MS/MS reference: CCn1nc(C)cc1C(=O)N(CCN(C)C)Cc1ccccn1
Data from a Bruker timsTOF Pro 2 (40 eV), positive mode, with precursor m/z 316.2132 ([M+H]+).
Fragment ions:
"92.0501","236" = C6H6N+;"109.0405","456" = C5H5N2O+;"135.0927","53" = C8H11N2+;"137.0719","1000" = C7H9N2O+;"199.0978","66" = C11H11N4+;"227.1296","97" = C13H15N4+;"243.1239","76" = C13H15N4O+;"271.1554","167" = C15H19N4O+
Collision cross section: 174.3
